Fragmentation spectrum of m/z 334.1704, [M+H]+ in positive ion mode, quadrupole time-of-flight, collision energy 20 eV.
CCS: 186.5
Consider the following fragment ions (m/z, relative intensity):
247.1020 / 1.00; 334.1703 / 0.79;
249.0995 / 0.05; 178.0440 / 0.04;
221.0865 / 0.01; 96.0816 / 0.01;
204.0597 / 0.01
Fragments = 247.1020 C12H15N4S+, 178.0440 C8H8N3S+
Formula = C16H23N5OS
Rdbe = 8
Smiles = CC(C)NC(=O)C(C)N1CCN(c2nc3cccnc3s2)CC1
